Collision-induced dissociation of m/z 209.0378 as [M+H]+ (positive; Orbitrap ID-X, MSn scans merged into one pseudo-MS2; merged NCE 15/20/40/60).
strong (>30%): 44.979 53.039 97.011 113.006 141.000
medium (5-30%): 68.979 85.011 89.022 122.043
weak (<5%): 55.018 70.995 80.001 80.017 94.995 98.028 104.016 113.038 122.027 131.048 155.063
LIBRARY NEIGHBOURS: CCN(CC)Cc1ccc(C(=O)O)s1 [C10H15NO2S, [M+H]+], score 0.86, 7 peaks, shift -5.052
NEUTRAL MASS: 208.0306
CANDIDATE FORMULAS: C9H8N2O2S (-0.6 ppm), C8H10ClFO3 (+1.3 ppm), C7H2F2N6 (-1.8 ppm), C7H10FO4P (+2.2 ppm); 6 CHNOPSFCl formulas within 5 ppm
FORMULA: C9H8N2O2S
SMILES: s1c(Cn2cccn2)ccc1C(=O)O
